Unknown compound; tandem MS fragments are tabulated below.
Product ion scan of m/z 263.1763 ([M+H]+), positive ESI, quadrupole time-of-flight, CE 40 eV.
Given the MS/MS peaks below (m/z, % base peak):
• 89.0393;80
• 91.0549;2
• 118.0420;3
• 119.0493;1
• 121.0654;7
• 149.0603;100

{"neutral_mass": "262.1681", "precursor_ion": "C15H23N2O2+", "fragments": "149.0603 C9H9O2+; 121.0654 C8H9O+; 118.0420 C8H6O+; 89.0393 C7H5+", "diagnostic_ions": "91.0549 = benzyl/tropylium", "formula": "C15H22N2O2", "rdbe": "6", "groups": "amide, methoxy, tertiary amine, benzene ring", "smiles": "COCc1ccc(C(=O)N2CCCN(C)CC2)cc1"}
